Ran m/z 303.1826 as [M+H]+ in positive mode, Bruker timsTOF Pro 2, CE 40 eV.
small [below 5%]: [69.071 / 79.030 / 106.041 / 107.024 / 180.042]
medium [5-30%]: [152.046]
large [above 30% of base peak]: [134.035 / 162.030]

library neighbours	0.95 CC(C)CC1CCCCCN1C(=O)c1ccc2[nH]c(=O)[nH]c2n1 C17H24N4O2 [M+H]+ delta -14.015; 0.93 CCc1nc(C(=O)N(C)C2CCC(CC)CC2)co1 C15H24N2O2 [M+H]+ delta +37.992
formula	C16H22N4O2
fragments	162.030 C7H4N3O2+; 134.035 C6H4N3O+; 69.071 C5H9+
smiles	CC(C)C1CN(C(=O)c2ccc3[nH]c(=O)[nH]c3n2)C1C(C)C
